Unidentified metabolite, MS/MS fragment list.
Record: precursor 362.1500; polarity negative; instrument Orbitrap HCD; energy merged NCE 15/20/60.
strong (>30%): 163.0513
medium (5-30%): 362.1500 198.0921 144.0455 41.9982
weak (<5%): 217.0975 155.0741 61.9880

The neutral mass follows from [M-H]- as 362.1500 + 1.0073 = 363.1573 Da.
The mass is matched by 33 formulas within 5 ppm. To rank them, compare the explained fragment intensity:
C11H19F2N9O3 -1.7 ppm, 100%
C21H21N3O3 -2.8 ppm, 100%
C12H23FN7O3P -3.1 ppm, 100%
C15H22N7O2P 0.0 ppm, 99%
Rather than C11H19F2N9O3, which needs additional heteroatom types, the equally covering C21H21N3O3 is selected (-2.8 ppm, RDBE 13).
Product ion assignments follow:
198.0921 C13H12NO-, loss of C8H8N2O2
163.0513 C8H7N2O2-, loss of C13H13NO
144.0455 C9H6NO-, loss of C12H14N2O2
41.9982 CNO-, loss of C20H20N2O2; cyanate
Fragments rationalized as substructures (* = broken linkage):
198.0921 *C=CC(C)(C)C1(*)Nc2ccccc2C1=O
163.0513 *CC1C(=O)N2CCC=C2C(=O)N1*
144.0455 *CC1(*)Nc2ccccc2C1=O
Q: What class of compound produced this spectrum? Organoheterocyclic compounds / Piperazinoazepines
Organisms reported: Aspergillus ustus
Result: Austamide | C21H21N3O3 | CC1(C)C=CN2C(=O)C3=CCCN3C(=O)C2CC12Nc1ccccc1C2=O
The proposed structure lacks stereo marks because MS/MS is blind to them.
